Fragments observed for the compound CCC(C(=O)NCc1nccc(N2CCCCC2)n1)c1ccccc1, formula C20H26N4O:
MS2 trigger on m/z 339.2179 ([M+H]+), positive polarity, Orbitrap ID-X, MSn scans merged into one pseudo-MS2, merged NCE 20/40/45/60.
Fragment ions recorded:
data = [(56.049, 4, "C3H6N+"), (65.038, 14, "C5H5+"), (66.034, 4, "C4H4N+"), (67.042, 4, "C4H5N+"), (69.045, 5), (81.045, 3, "C4H5N2+"), (84.081, 30, "C5H10N+"), (91.054, 31, "C7H7+"), (93.045, 10, "C5H5N2+"), (94.052, 3, "C5H6N2+"), (96.056, 3), (108.056, 5, "C5H6N3+"), (109.063, 7, "C5H7N3+"), (148.087, 6, "C8H10N3+"), (164.118, 32, "C9H14N3+"), (176.118, 3, "C10H14N3+"), (177.126, 27, "C10H15N3+"), (193.145, 100, "C10H17N4+"), (321.207, 7, "C20H25N4+"), (339.217, 19, "C20H27N4O+")]
